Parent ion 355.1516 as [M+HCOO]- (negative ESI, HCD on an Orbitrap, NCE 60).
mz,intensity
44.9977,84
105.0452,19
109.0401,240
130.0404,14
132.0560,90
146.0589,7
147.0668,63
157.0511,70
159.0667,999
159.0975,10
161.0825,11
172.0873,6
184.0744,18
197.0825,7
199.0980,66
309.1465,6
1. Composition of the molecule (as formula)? C16H18N6O
2. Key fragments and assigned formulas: 159.0667 C8H7N4-; 132.0560 C7H6N3-; 109.0401 C5H5N2O-
3. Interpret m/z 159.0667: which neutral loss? C9H12N2O3
4. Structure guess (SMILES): Cc1ccc(=O)n(CC2CN(c3ncnc4cc(C)[nH]c34)C2)n1
